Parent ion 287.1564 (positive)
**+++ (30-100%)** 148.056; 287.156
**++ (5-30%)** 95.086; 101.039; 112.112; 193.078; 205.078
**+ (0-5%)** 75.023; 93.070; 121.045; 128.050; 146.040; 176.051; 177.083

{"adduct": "[M+H-H2O]+", "candidate_formulas": "C17H21FN2O2 (+3.2 ppm), C17H24N2OS (-4.1 ppm), C12H21F5N2O (+7.5 ppm); 26 CHNOPSFCl formulas within 10 ppm", "formula": "C17H21FN2O2", "groups": "amide, alcohol, benzene ring, indole, aryl fluoride", "smiles": "C(NC(=O)Cc1c[nH]c2ccc(F)cc12)C1(O)CCCCC1", "instrument": "Bruker timsTOF Pro 2", "collision_energy": "stepped 20/40/60 eV", "ccs": "171.8"}
